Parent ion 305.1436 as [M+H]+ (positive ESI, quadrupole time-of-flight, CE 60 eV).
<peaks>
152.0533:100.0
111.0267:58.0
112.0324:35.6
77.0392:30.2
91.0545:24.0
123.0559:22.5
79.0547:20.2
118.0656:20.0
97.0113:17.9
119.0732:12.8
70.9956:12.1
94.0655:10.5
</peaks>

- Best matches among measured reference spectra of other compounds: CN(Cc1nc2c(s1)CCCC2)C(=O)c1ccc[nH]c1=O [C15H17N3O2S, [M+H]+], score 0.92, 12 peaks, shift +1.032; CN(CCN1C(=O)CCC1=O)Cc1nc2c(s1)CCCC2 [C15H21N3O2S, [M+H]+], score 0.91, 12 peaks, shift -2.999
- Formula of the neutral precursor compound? C15H20N4OS
- Peak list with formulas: 152.0533 C8H10NS+; 123.0559 C6H7N2O+
- Top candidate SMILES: Cc1cc(C(=O)N(C)Cc2nc3c(s2)CCCC3)n(C)n1
